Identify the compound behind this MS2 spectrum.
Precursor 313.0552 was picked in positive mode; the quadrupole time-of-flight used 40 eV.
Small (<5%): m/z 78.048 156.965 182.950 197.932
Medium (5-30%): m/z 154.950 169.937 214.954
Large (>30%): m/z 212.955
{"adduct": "[M+H]+", "formula": "C13H17BrN2O2", "smiles": "COc1cc(Br)ccc1C(=O)N1CCC(N)CC1"}
